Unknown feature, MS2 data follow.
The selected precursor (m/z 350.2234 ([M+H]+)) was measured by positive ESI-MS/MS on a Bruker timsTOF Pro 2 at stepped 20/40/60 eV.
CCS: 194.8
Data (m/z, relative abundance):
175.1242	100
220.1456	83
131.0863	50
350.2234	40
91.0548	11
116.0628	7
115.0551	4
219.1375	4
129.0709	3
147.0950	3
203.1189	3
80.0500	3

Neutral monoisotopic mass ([M+H]+): 350.2234 - 1.0073 = 349.2161 Da
At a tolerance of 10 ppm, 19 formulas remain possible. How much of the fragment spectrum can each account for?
C19H28FN3O2 -1.2 ppm, 99%
C22H27N3O +2.0 ppm, 99%
C17H27F4N3 +5.8 ppm, 40%
C15H24FN9 +6.5 ppm, 67%
C19H31N3OS -7.6 ppm, 99%
Parsimony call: C22H27N3O (+2.0 ppm, RDBE 11) beats C19H28FN3O2, which covers the fragments equally but needs more heteroatom kinds.
Peak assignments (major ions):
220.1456 C12H18N3O+, loss of C10H10
175.1242 C11H15N2+, loss of C11H13NO
131.0863 C10H11+, loss of C12H17N3O
116.0628 C9H8+, loss of C13H20N3O
91.0548 C7H7+, loss of C15H21N3O; benzyl/tropylium
Proposed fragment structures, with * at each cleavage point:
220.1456 *NC(=O)N1CCCCCC1c1ccncc1
175.1242 *N1CCCCCC1c1ccncc1
131.0863 *C1CCc2c(C)cccc21
116.0628 *c1cccc2c1CCC2*
Identified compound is N-(4-methyl-2,3-dihydro-1H-inden-1-yl)-2-(pyridin-4-yl)azepane-1-carboxamide; C22H27N3O; C1(NC(=O)N2CCCCCC2c2ccncc2)CCc2c(C)cccc21
